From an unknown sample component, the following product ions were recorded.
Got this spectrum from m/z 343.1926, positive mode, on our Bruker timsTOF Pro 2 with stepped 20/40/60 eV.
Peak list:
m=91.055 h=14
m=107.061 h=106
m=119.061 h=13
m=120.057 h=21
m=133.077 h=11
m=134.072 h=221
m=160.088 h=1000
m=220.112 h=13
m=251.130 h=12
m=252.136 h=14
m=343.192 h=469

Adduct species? [M+H]+
What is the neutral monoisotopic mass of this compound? 342.1844
Looking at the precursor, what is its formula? C22H23N4+
Give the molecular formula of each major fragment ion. 160.088 C9H10N3+, 134.072 C7H8N3+
Which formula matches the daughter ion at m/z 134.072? C7H8N3+
If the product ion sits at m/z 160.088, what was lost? C13H13N
Formula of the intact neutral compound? C22H22N4
Anyone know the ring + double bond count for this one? 14
Q: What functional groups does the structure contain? aniline nitrogen; benzene ring; imidazole; pyrimidine
Enter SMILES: Cc1cc(C)n2cc(CNc3ccccc3Cc3ccccc3)nc2n1
